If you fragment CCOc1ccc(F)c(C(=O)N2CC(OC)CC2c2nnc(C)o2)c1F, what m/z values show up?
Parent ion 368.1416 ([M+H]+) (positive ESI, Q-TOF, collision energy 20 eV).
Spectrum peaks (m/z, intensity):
DOMINANT (above 30% of base peak): [185.0412, 284.1097, 368.1423]
MINOR (below 5%): [252.0836]
